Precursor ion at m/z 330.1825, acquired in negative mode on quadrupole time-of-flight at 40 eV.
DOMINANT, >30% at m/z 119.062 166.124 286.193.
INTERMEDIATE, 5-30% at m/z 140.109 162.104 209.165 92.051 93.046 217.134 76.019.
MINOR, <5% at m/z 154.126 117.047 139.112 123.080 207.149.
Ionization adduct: [M-H]-. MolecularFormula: C18H25N3O3. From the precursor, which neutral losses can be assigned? CO2 (carbon dioxide) to 286.193. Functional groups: carboxylic acid; amide; pyridine; piperazine. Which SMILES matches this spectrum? CC(C)(C)C1CC1C(=O)N1CCN(c2ccc(C(=O)O)cn2)CC1.
